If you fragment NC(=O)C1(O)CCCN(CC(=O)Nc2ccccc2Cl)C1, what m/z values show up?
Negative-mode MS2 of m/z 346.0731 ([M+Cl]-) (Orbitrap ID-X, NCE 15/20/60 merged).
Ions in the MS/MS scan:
strong (>30%): 126.0118 [C6H5ClN-] 310.0965 [C14H17ClN3O3-]
medium (5-30%): 183.0771 [C8H11N2O3-]
weak (<5%): 41.9983 [CNO-] 90.0349 [C6H4N-] 346.0742
